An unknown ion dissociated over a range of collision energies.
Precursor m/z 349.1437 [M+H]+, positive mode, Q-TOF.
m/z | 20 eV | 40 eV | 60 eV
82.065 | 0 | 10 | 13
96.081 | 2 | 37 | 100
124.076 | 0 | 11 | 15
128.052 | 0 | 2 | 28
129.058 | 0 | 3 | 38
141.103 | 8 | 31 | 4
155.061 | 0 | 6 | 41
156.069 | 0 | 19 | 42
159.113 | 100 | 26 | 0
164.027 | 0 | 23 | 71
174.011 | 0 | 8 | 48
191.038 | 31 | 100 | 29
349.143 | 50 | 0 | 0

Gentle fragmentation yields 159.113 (C7H15N2O2+) as the main ion, while stronger fragmentation makes 96.081 (C6H10N+) the main ion.
Which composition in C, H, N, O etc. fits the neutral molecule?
C17H21ClN4O2
Proposed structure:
NC(=O)CC1(O)CCCN(Cc2c[nH]nc2-c2cccc(Cl)c2)C1
Common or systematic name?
2-(1-{[3-(3-chlorophenyl)-1H-pyrazol-4-yl]methyl}-3-hydroxypiperidin-3-yl)acetamide
